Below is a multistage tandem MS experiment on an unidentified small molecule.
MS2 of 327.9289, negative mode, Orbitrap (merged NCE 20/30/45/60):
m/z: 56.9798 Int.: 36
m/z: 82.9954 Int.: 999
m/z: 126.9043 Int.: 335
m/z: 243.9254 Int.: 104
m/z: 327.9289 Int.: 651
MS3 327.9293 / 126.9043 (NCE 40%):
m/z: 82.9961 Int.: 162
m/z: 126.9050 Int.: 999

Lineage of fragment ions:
C11H7INOS-, minus C11H7NOS gives I-
Ionized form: [M-H]-. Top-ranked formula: C11H8INOS. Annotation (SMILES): O=C(Nc1ccc(I)cc1)c1cccs1.
